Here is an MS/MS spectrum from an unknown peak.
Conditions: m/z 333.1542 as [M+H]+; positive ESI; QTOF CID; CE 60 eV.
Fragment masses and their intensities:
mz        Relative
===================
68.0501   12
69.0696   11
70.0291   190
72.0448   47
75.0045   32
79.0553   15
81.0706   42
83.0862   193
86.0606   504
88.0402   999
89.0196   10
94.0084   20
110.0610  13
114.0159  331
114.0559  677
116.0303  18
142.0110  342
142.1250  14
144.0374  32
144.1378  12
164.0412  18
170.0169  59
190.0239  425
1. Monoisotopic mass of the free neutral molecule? 332.1460
2. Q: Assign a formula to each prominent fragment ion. 190.0239 C6H3F3N3O+; 114.0559 C5H8NO2+; 88.0402 C3H6NO2+; 86.0606 C4H8NO+; 83.0862 C6H11+; 81.0706 C6H9+; 72.0448 C3H6NO+; 70.0291 C3H4NO+
3. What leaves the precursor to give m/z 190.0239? C8H17NO
4. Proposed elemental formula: C14H19F3N4O2
5. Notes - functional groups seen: urea; morpholine; trifluoromethyl
6. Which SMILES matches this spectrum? CC(C)CC1COCCN1C(=O)Nc1ccc(C(F)(F)F)nn1
